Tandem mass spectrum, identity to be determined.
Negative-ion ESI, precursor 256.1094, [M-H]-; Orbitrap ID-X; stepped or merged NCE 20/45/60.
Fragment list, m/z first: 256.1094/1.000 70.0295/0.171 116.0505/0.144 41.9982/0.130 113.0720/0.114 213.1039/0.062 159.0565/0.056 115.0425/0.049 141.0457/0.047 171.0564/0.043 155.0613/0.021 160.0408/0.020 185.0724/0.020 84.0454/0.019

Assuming [M-H]-, what neutral mass results? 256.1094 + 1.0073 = 257.1167 Da.
Against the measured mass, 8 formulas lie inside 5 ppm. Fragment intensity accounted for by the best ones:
C6H17ClFN7O -0.1 ppm, 87%
C14H15N3O2 +1.0 ppm, 100%
C7H15N9S -1.7 ppm, 2%
C11H16FN3O3 -3.5 ppm, 77%
C9H16ClN7 +4.3 ppm, 35%
Highest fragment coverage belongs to C14H15N3O2, which deviates by +1.0 ppm and has RDBE 9.
Given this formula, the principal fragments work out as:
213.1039 C13H13N2O-, loss of isocyanic acid (CHNO)
116.0505 C8H6N-, loss of C6H8N2O2
113.0720 C5H9N2O-, loss of C9H5NO
70.0295 C3H4NO-, loss of C11H10N2O
41.9982 CNO-, loss of C13H14N2O; cyanate
These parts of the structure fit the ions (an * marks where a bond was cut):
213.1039 *C1CCN(C(=O)c2ccc3[nH]ccc3c2)C1
116.0505 *c1ccc2[nH]ccc2c1
113.0720 *N1CCC(C(N)=O)C1
ID: NC(=O)C1CCN(C(=O)c2ccc3[nH]ccc3c2)C1  FORMULA: C14H15N3O2
